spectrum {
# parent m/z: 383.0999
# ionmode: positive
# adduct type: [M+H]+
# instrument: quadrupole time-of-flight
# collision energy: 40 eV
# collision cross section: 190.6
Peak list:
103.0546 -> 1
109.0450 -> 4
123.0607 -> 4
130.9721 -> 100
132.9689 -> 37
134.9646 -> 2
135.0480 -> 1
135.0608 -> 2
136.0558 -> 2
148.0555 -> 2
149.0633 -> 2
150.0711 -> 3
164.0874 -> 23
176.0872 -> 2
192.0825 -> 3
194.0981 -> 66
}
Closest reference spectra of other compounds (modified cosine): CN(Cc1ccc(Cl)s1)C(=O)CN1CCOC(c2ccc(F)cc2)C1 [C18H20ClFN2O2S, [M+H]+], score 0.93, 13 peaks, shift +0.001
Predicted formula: C18H20ClFN2O2S
Which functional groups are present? amide, tertiary amine, benzene ring, morpholine, thiophene, aryl fluoride, aryl chloride
Report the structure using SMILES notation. CN(Cc1ccc(Cl)s1)C(=O)CN1CCOC(c2ccccc2F)C1
